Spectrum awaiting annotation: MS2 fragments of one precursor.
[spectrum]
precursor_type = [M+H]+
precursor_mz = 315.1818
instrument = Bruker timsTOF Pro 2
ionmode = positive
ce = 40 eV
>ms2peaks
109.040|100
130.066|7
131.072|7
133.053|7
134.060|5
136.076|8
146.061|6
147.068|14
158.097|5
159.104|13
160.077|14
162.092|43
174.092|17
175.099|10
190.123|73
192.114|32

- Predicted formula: C17H22N4O2
- Structure, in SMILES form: COc1ccccc1N1CCCC(NC(=O)c2cnn(C)c2)C1
